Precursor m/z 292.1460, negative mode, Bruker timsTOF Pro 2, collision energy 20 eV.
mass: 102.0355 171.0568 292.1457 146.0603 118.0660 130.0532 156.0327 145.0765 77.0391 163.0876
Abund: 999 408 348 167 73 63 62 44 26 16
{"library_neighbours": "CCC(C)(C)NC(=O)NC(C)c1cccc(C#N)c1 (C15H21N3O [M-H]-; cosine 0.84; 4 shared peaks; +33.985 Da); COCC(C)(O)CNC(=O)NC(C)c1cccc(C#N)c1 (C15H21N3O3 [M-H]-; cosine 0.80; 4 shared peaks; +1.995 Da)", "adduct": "[M-H]-", "formula": "C18H19N3O", "smiles": "CC(NC(=O)NC(C)c1ccc(C#N)cc1)c1ccccc1", "name": "3-[1-(4-cyanophenyl)ethyl]-1-(1-phenylethyl)urea"}
